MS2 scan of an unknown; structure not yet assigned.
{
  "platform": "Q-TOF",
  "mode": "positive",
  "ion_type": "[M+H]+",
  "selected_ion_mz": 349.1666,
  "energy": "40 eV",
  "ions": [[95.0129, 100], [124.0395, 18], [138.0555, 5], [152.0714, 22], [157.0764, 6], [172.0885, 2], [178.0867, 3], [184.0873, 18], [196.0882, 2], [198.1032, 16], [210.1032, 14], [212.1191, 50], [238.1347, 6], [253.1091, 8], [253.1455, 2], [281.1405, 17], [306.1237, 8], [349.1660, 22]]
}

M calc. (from [M+H]+): 349.1666 - 1.0073 = 348.1593 Da
Taking C20H20N4O2 from the 63 candidates at 10 ppm (+2.0 ppm error, RDBE 13).
Going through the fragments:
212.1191 C13H14N3+, loss of C7H7NO2
184.0873 C11H10N3+, loss of C9H11NO2
152.0714 C8H10NO2+, loss of C12H11N3
124.0395 C6H6NO2+, loss of C14H15N3
95.0129 C5H3O2+, loss of C15H18N4
The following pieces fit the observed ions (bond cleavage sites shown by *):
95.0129 *C(=O)c1ccco1
What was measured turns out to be O=C(c1ccco1)N1CCCN(c2ccc(-c3ccccc3)nn2)CC1, i.e. C20H20N4O2.
